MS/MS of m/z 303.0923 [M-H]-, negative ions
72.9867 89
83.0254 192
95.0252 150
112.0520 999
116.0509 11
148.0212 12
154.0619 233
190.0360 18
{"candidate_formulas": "C8H15F3N4O5 (+0.4 ppm), C14H16N4O2S (+0.6 ppm), C9H19F2N2O5P (-1.3 ppm), C11H20ClF3N2S (+2.6 ppm); 51 CHNOPSFCl formulas within 10 ppm", "formula": "C14H16N4O2S", "smiles": "CC(=O)NCCC(=O)Nc1nnc(Cc2ccccc2)s1", "instrument": "Bruker timsTOF Pro 2", "collision_energy": "60 eV", "ccs": "178.5"}
